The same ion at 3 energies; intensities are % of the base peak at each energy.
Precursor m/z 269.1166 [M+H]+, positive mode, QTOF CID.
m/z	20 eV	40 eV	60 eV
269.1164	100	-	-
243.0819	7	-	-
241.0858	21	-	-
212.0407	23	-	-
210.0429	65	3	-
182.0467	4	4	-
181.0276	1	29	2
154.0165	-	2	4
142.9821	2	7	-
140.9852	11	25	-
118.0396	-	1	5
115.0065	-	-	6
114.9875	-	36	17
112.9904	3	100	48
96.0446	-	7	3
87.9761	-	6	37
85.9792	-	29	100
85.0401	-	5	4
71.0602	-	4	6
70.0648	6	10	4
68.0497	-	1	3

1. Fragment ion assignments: 241.0858 C10H14ClN4O+, 210.0429 C9H9ClN3O+, 181.0276 C7H6ClN4+, 140.9852 C5H2ClN2O+, 112.9904 C4H2ClN2+
2. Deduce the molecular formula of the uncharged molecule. C12H17ClN4O
3. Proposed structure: CCCN(C(=O)c1ncncc1Cl)C1CCNC1
